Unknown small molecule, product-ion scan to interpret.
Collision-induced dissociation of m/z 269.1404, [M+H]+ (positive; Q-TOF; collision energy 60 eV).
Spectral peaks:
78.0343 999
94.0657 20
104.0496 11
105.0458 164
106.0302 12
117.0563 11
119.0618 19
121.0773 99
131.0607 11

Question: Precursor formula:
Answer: C15H17N4O+
Question: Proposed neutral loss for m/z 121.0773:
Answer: C8H8N2O
Question: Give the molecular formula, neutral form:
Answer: C15H16N4O
Question: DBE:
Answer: 10
Question: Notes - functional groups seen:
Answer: amide, pyridine, piperazine
Question: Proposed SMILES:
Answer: O=C(c1ccccn1)N1CCN(c2ccccn2)CC1
